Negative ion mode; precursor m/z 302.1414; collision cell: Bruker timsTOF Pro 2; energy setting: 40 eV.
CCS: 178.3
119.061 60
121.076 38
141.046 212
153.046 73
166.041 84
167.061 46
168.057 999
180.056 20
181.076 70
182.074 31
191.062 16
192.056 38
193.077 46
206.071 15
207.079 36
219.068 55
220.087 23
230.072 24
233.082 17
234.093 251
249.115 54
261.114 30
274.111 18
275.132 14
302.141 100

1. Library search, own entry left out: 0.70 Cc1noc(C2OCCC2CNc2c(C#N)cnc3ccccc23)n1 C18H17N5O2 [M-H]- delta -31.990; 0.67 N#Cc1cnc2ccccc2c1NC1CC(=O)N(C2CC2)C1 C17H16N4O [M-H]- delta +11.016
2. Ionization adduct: [M-H]-
3. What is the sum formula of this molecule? C18H17N5
4. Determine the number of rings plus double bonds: 13
5. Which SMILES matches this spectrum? Cn1nc2c(c1CNc1cc(C#N)c3ccccc3n1)CCC2
6. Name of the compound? 2-[({2-methyl-2H,4H,5H,6H-cyclopenta[c]pyrazol-3-yl}methyl)amino]quinoline-4-carbonitrile
